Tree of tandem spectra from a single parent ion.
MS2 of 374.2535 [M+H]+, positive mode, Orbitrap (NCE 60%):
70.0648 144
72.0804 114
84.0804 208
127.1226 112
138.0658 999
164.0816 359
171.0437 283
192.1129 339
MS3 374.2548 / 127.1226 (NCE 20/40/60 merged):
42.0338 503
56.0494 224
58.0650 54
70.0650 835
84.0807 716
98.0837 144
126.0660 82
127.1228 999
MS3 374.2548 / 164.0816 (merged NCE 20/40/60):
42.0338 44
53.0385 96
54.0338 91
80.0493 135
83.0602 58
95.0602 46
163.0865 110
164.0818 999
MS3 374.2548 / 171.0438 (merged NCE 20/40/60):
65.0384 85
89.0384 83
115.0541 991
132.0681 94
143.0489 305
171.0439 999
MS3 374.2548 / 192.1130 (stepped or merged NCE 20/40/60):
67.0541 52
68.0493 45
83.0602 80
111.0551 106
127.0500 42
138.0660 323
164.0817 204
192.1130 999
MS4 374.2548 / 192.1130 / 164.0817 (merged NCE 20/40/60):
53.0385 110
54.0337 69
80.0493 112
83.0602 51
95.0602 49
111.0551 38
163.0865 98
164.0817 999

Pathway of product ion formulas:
C20H32N5O2+, minus C13H17N3O2 gives C7H15N2+
C20H32N5O2+, minus C12H22N2O gives C8H10N3O+
C20H32N5O2+, minus C10H18N2O gives C10H14N3O+, minus C2H4 gives C8H10N3O+
formula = C20H31N5O2
smiles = CCN1CCN(CC#CCOC2CCN(c3nccn(C)c3=O)CC2)CC1
